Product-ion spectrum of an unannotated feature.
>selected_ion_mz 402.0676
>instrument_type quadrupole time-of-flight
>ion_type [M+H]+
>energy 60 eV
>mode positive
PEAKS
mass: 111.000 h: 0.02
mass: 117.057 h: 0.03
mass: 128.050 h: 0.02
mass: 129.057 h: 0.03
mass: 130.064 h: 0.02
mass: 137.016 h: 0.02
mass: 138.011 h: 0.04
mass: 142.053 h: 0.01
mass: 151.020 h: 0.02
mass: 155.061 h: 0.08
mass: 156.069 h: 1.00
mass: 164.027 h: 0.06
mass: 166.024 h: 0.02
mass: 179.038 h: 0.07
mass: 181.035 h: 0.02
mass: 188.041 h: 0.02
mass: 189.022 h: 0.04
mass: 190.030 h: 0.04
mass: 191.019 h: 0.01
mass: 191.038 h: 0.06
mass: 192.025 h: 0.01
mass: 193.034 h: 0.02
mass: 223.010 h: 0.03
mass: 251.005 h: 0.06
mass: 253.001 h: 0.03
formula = C19H16ClN3O3S
smiles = c1c(Cl)cccc1-n1ccnc(SCC(=O)Nc2cccc(OC)c2)c1=O
